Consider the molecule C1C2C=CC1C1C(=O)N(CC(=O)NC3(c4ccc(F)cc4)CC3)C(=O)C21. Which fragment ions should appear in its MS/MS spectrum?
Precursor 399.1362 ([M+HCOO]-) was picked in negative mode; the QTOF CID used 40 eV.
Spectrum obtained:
91.055:5 96.008:4 98.024:20 110.025:14 119.051:6 162.056:19 176.071:22 177.046:22 202.052:12 207.093:11 233.074:7 243.094:5 287.082:37 311.120:10 325.138:3 353.131:100
CCS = 192.6
